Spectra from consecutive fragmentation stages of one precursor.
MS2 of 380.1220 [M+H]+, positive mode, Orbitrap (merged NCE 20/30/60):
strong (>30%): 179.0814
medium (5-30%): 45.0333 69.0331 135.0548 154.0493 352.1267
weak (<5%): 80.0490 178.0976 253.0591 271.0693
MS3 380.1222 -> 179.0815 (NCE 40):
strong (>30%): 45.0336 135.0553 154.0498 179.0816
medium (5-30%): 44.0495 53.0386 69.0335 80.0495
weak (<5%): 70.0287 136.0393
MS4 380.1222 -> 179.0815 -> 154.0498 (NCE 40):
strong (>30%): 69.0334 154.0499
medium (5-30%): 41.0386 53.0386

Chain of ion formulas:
C18H17F3N3O3+ -(C9H6F3NO)-> C9H11N2O2+
1. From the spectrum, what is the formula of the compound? C18H16F3N3O3
2. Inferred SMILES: O=C1NCCN(C(=O)c2cc(C3CC3)on2)C1c1ccc(C(F)(F)F)cc1
